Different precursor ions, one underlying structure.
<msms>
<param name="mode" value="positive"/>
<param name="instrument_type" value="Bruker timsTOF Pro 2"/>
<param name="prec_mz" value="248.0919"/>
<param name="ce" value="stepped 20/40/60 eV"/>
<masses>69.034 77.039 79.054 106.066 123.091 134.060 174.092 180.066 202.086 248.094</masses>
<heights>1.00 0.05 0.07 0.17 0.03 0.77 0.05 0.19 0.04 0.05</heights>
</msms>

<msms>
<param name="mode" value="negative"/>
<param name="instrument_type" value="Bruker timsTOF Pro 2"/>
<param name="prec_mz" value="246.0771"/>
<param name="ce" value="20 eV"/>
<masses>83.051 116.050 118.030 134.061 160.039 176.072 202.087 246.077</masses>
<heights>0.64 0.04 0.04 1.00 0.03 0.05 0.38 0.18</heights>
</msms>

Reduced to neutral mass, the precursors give 247.0846 from 248.0919 as [M+H]+, 247.0844 from 246.0771 as [M-H]-.
Which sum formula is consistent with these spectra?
C13H13NO4
Q: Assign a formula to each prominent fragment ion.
from the [M+H]+ precursor, 180.066 C9H10NO3+; 134.060 C8H8NO+; 106.066 C7H8N+; 79.054 C6H7+; 69.034 C4H5O+
Known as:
4-cyclopropanecarbonyl-3,4-dihydro-2H-1,4-benzoxazine-2-carboxylic acid
Connectivity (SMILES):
O=C(O)C1CN(C(=O)C2CC2)c2ccccc2O1
